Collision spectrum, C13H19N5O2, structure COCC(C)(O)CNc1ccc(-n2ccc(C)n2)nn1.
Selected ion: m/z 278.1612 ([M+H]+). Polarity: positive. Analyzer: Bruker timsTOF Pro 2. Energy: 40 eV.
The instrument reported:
79.0293 40
83.0608 15
85.0649 15
106.0404 29
119.0605 23
132.0681 14
133.0759 13
146.0715 51
147.0763 27
160.0851 15
187.0986 14
188.0936 100
200.0974 16
212.0939 17
213.1001 14
228.1250 91
CCS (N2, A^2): 166.7
